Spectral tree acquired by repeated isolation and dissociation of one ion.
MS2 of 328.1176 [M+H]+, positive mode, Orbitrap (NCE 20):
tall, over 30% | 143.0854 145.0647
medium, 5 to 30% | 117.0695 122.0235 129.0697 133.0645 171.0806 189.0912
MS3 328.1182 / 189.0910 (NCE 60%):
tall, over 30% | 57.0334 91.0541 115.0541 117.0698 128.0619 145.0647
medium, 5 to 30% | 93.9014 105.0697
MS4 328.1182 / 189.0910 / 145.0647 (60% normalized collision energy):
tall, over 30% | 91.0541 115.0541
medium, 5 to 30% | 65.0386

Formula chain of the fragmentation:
C18H18NO5+, minus C6H5NO3 gives C12H13O2+, minus C2H4O gives C10H9O+
{"formula": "C18H17NO5", "smiles": "C1C(COc2ccccc2[N+](=O)[O-])OC(=O)C1Cc1ccccc1", "name": "3BDO"}
